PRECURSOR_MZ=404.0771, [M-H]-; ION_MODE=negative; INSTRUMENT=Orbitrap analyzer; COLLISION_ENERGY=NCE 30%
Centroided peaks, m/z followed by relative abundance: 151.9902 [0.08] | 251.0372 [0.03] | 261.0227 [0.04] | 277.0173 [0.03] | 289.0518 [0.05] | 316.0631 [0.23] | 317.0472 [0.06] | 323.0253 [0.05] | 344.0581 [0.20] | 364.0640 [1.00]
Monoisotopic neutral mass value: 405.0856
Annotated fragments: 364.0640 C20H12ClFN3O-; 344.0581 C20H11ClN3O-; 317.0472 C19H10ClN2O-; 316.0631 C19H11ClN3-; 289.0518 C18H10ClN2-; 277.0173 C16H6ClN2O-; 251.0372 C15H8ClN2-; 151.9902 C7H3ClNO-
Which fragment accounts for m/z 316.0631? C19H11ClN3-
Candidate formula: C20H15ClF3N3O
Rings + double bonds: 13
Detected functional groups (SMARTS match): nitrile, urea, benzene ring, trifluoromethyl, aryl chloride
Write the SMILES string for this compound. N#Cc1ccc(C2(C3CC3)c3cc(Cl)ccc3NC(=O)N2CC(F)(F)F)cc1
